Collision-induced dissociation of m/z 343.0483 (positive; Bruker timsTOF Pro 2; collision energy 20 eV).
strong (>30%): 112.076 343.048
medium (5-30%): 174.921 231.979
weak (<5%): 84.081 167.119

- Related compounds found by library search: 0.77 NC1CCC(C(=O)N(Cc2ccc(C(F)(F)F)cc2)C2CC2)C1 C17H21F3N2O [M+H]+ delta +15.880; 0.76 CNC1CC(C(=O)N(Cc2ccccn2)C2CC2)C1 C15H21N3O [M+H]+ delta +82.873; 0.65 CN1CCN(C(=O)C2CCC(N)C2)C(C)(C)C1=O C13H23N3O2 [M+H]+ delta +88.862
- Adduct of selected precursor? [M+H]+
- Provide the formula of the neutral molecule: C14H19BrN2OS
- Can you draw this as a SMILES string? O=C(C1CCNCC1)N(Cc1csc(Br)c1)C1CC1
- Any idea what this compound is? N-[(5-bromothiophen-3-yl)methyl]-N-cyclopropylpiperidine-4-carboxamide
